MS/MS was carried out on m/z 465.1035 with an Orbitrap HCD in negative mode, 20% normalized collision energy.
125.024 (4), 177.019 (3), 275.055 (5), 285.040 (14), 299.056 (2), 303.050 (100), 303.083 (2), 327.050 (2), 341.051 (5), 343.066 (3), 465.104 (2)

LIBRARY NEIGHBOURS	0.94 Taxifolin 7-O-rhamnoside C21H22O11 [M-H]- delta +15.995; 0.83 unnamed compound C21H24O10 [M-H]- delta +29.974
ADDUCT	[M-H]-
FORMULA	C21H22O12
NEUTRAL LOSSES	C6H10O5 (an anhydrohexose) to 303.050, C6H12O6 (a hexose) to 285.040
CLASS	Phenylpropanoids and polyketides > Flavonoids
NP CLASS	Shikimates and Phenylpropanoids; Flavonoids
GROUPS	ketone, phenol, alcohol, glycoside, benzene ring
SMILES	O=C1c2c(O)cc(OC3OC(CO)C(O)C(O)C3O)cc2OC(c2ccc(O)c(O)c2)C1O
NAME	Taxifolin 7-glucoside
REPORTED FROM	Rhododendron prunifolium, Rhododendron bakeri
